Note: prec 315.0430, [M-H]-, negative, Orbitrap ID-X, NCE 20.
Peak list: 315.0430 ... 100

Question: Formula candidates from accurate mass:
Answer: C17H13ClO4 (+0.1 ppm), C14H15F2O2PS (+1.4 ppm), C15H12N2O4S (-4.8 ppm); 43 CHNOPSFCl formulas within 5 ppm
Question: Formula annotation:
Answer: C17H13ClO4
